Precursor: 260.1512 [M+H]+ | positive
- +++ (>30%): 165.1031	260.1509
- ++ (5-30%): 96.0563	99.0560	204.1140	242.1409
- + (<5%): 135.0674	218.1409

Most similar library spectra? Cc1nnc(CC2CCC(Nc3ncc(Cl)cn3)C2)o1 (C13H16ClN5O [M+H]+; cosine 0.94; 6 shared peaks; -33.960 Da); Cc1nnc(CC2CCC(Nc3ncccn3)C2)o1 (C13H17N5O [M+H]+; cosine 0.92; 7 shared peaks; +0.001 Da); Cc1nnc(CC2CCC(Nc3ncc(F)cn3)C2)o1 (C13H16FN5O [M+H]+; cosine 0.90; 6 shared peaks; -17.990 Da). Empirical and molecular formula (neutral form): C13H17N5O. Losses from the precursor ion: H2O (water) to 242.1409. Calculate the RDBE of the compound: 8. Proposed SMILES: Cc1nnc(CC2CCC(Nc3cnccn3)C2)o1. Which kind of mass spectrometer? Bruker timsTOF Pro 2. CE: 20 eV. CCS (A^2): 156.9.
